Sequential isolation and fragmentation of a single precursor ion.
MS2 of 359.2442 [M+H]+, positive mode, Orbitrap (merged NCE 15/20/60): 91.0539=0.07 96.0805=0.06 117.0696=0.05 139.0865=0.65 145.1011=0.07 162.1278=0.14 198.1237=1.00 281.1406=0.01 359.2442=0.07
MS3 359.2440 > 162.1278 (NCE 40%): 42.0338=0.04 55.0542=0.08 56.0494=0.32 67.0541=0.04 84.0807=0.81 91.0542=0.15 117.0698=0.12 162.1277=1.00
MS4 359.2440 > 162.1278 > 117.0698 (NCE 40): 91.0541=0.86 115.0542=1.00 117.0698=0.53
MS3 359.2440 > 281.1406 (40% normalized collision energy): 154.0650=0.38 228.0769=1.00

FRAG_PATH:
C20H31N4O2+ -(C9H15N3O2)-> C11H16N+ -(C2H7N)-> C9H9+
C20H31N4O2+ -(C4H14O)-> C16H17N4O+
Molecular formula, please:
C20H30N4O2
Structure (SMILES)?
C(=O)(NC1CCN(CC(=O)NC)CC1)N1CCC(c2ccccc2)CC1
